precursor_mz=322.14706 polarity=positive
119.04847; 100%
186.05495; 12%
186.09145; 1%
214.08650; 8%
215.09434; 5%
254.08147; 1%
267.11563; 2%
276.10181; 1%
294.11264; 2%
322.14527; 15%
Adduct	[M+H]+
Formula	C17H23NO3S
Smiles	Cc1ccccc1C(=O)N1CC(S(=O)(=O)C2CCCCC2)C1
Instrument	Orbitrap ID-X
Collision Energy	20% (normalized)
